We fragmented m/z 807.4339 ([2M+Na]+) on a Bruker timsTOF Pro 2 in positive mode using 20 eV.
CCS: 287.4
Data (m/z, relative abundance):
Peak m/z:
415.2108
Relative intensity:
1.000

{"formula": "C23H28N4O2", "fragments": "415.2108 C23H28N4NaO2+"}
